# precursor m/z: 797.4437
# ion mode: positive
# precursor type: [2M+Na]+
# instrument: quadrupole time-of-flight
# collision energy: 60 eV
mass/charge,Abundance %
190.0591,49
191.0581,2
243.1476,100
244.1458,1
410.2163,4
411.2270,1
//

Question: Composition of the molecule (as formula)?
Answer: C20H29N5O3
Question: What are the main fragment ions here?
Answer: 410.2163 C20H29N5NaO3+, 243.1476 C13H20N2NaO+, 190.0591 C7H9N3NaO2+
Question: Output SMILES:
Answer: c1ccccc1CN1CCC(CO)C(NC(=O)Nc2ccn(CCOC)n2)C1
